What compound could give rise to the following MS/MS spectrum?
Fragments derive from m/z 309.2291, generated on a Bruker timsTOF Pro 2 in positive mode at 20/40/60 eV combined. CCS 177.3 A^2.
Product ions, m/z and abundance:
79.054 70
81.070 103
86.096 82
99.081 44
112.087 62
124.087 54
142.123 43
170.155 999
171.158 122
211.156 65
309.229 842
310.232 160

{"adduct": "[M+H]+", "neutral_mass": "308.2212", "precursor_ion": "C16H29N4O2+", "fragments": "211.156 C10H19N4O+; 170.155 C10H20NO+; 86.096 C5H12N+; 81.070 C6H9+; 79.054 C6H7+", "formula": "C16H28N4O2", "rdbe": "5", "groups": "amide, tertiary amine, pyrazole", "smiles": "CCCN(CC(=O)Nc1c(C)n[nH]c1C)CC1CCCCO1", "name": "N-(3,5-dimethyl-1H-pyrazol-4-yl)-2-{[(oxan-2-yl)methyl](propyl)amino}acetamide"}
